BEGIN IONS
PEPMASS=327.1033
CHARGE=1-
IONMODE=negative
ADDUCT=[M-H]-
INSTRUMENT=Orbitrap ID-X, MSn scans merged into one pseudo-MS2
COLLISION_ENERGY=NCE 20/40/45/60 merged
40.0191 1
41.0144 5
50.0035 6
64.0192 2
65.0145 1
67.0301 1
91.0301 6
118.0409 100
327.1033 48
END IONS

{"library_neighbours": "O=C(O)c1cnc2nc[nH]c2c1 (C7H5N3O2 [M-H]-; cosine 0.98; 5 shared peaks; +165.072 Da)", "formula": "C15H16N6OS", "precursor_ion": "C15H15N6OS-", "smiles": "O=C(NC1CCN(c2nccs2)CC1)c1ccc2[nH]cnc2n1"}
